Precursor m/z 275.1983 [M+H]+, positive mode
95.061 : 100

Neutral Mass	274.1906
Formula	C14H22N6
Fragments	95.061 C5H7N2+
Smiles	Cn1cc(Cn2cc(CNC3CCCCC3)nn2)cn1
Name	N-({1-[(1-methyl-1H-pyrazol-4-yl)methyl]-1H-1,2,3-triazol-4-yl}methyl)cyclohexanamine
Instrument	Bruker timsTOF Pro 2
Collision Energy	40 eV
Ccs	175.8
